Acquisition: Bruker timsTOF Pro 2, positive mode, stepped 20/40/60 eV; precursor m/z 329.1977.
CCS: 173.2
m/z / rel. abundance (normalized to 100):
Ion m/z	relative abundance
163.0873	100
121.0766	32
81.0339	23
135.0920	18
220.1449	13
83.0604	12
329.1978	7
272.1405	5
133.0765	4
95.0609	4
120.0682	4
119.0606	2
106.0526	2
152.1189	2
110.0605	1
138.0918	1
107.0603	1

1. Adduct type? [M+H]+
2. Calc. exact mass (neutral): 328.1899
3. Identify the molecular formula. C18H24N4O2
4. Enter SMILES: c1ccoc1CNCC1CCC(=O)N(C2CC2)C1c1nccn1C
